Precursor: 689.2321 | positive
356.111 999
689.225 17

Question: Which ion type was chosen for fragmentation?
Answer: [2M+Na]+
Question: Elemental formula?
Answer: C17H19NO6
Question: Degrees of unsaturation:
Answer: 9
Question: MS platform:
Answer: Bruker timsTOF Pro 2
Question: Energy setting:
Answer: 20 eV
Question: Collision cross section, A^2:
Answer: 242.7
